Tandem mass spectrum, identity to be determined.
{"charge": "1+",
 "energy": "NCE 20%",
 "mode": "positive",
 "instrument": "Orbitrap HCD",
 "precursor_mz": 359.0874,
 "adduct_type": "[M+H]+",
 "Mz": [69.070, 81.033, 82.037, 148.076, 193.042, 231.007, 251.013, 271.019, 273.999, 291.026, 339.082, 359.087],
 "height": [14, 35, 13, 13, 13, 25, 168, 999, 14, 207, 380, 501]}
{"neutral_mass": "358.0808", "neutral_losses": "FH (hydrogen fluoride) to 339.082", "formula": "C15H14ClF3N4O", "groups": "amide, pyridine, pyrazole, trifluoromethyl, aryl chloride", "smiles": "O=C(NC1CCCC1)c1cnn(-c2ncccc2Cl)c1C(F)(F)F"}
